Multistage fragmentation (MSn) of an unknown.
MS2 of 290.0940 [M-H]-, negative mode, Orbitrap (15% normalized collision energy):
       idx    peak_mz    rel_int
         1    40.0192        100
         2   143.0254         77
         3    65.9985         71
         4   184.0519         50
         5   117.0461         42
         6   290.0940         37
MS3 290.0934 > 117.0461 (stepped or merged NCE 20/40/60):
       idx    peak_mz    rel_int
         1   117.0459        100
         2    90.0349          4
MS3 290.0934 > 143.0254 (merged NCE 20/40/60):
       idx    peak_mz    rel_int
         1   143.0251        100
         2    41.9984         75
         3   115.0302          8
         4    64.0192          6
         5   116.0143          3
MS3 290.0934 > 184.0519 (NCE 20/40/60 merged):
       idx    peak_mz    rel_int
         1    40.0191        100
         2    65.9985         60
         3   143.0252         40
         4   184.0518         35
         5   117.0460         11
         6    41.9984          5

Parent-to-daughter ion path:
C17H12N3O2- -(C10H7NO2)-> C7H5N2-
C17H12N3O2- -(C9H9NO)-> C8H3N2O-
C17H12N3O2- -(C7H6O)-> C10H6N3O-
What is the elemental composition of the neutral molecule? C17H13N3O2
SMILES: N#Cc1cccc(NC(=O)C2=NOC(c3ccccc3)C2)c1
